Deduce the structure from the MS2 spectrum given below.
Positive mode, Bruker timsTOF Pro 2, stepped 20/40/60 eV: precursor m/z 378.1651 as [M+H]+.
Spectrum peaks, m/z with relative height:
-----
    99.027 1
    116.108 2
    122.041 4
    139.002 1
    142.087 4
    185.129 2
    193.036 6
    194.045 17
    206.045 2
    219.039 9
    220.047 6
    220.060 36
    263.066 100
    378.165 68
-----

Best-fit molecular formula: C19H24FN3O2S
Annotated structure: c1cc(-c2nc(C)c(C(C)NC(=O)N3CCC(CO)CC3)s2)ccc1F
Compound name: N-{1-[2-(4-fluorophenyl)-4-methyl-1,3-thiazol-5-yl]ethyl}-4-(hydroxymethyl)piperidine-1-carboxamide
